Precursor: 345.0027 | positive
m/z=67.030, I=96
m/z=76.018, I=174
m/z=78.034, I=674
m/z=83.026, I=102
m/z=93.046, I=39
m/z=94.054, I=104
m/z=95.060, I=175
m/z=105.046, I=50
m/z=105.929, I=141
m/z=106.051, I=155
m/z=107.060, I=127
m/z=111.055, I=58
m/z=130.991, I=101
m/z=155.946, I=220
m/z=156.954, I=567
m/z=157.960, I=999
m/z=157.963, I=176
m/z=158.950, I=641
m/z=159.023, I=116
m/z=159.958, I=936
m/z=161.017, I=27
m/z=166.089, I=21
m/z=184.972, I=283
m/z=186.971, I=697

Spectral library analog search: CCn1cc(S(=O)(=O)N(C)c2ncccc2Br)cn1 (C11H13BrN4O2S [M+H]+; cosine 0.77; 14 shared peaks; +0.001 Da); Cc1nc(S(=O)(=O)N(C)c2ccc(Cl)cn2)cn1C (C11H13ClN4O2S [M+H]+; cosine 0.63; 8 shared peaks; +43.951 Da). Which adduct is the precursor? [M+H]+. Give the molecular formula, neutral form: C11H13BrN4O2S. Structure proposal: c1cnc(N(C)S(=O)(=O)c2cnn(CC)c2)cc1Br. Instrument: Bruker timsTOF Pro 2. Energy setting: 60 eV. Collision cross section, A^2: 166.1.
